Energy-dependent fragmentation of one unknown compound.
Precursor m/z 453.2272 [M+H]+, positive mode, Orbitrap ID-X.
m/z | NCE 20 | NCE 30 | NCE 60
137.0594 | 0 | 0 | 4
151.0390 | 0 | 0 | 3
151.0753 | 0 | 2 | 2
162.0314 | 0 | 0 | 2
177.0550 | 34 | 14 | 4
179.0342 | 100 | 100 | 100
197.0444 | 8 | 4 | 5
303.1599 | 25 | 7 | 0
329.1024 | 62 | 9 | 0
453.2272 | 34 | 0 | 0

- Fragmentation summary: 329.1024 C18H17O6+, 303.1599 C18H23O4+, 179.0342 C9H7O4+, 177.0550 C10H9O3+
- What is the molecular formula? C27H32O6
- Any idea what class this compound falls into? Flavans
- Give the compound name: (2S)-2'-methoxykurarinone
- Candidate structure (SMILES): C=C(C)C(CC=C(C)C)Cc1c(O)cc(OC)c2c1OC(c1ccc(O)cc1OC)CC2=O
- Anyone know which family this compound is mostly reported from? Fabaceae
